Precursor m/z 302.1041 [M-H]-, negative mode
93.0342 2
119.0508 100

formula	C16H17NO5
fragments	119.0508 C8H7O-
smiles	Cc1cc(C(=O)NC(C)c2ccc(OCC(=O)O)cc2)co1
name	2-(4-{1-[(5-methylfuran-3-yl)formamido]ethyl}phenoxy)acetic acid
instrument	Bruker timsTOF Pro 2
collision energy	60 eV
ccs	185.3
